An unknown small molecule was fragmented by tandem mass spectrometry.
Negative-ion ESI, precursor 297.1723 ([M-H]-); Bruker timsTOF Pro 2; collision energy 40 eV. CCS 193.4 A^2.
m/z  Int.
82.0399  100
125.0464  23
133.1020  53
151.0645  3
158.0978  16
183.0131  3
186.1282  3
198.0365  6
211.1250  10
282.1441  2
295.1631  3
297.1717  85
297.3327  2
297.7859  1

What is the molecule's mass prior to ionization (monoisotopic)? 298.1794. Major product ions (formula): 133.1020 C10H13-, 125.0464 C4H5N4O-, 82.0399 C3H4N3-. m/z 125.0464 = C4H5N4O-. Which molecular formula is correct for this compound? C17H22N4O. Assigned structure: Cc1n[nH]nc1C(=O)NC1CCCc2ccc(C(C)C)cc21.
